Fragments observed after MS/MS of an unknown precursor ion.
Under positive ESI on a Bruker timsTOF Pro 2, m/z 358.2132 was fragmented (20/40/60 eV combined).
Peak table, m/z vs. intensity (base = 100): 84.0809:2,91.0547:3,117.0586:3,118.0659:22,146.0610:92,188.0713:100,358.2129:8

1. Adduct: [M+H]+
2. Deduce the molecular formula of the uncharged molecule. C20H27N3O3
3. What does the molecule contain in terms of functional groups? amide; benzene ring; piperidine
4. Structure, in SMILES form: C1C(NC(=O)C(C)C)CCCN1C(=O)c1ccc2c(c1)CCN2C(C)=O
